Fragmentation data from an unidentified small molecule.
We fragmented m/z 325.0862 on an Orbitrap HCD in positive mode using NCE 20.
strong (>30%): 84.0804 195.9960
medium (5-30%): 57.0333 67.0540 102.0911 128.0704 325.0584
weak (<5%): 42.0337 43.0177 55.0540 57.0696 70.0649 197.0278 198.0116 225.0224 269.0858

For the [M+H]+ case the neutral comes to 325.0862 - 1.0073 = 324.0789 Da.
Accurate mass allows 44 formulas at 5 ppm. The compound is C14H14ClFN4O2 (0.0 ppm, 9 rings plus double bonds).
Subformula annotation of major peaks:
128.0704 C6H10NO2+, loss of C8H5ClFN3
102.0911 C5H12NO+, loss of C9H3ClFN3O
84.0804 C5H10N+, loss of C9H5ClFN3O2
67.0540 C5H7+, loss of C9H8ClFN4O2
57.0333 C3H5O+, loss of C11H10ClFN4O
55.0540 C4H7+, loss of C10H8ClFN4O2
42.0337 C2H4N+, loss of C12H11ClFN3O2
Conclusion: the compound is CCC1(O)CN(C(=O)c2cn(-c3cccc(Cl)c3F)nn2)C1, formula C14H14ClFN4O2.
